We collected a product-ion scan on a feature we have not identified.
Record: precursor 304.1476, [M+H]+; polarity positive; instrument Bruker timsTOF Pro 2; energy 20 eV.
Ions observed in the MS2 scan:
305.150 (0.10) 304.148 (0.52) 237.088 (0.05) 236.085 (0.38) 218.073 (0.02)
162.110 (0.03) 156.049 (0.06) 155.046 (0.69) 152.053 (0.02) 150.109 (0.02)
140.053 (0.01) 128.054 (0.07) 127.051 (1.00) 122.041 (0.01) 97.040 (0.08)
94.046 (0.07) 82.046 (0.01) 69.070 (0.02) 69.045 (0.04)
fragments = 236.085 C8H12F2N3O3+; 162.110 C8H14F2N+; 155.046 C6H7N2O3+; 97.040 C4H5N2O+; 94.046 C3H6F2N+; 69.045 C3H5N2+
formula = C13H19F2N3O3
rdbe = 5
groups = amide
smiles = o1nc(C)nc1COCC(=O)N(CC(F)F)CC1CCC1
name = N-(cyclobutylmethyl)-N-(2,2-difluoroethyl)-2-[(3-methyl-1,2,4-oxadiazol-5-yl)methoxy]acetamide
